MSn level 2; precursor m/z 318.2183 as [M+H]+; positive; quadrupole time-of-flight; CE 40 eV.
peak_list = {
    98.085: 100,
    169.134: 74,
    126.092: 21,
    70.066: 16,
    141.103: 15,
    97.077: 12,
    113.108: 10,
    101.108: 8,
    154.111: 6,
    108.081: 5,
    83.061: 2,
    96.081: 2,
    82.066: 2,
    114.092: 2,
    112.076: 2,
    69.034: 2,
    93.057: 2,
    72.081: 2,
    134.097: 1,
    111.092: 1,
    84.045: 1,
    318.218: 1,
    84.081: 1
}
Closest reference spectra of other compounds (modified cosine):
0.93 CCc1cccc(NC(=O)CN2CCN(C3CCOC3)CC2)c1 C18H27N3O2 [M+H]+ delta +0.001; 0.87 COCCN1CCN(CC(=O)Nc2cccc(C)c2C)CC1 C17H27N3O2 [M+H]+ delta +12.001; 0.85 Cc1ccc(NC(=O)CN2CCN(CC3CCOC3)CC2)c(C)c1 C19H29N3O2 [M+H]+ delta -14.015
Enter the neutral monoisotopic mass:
317.2103
Top-ranked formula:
C18H27N3O2
Equivalents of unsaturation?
7
What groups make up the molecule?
amide; tertiary amine; benzene ring; piperazine
Tentative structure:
Cc1ccc(C)c(NC(=O)CN2CCN(C3CCOC3)CC2)c1
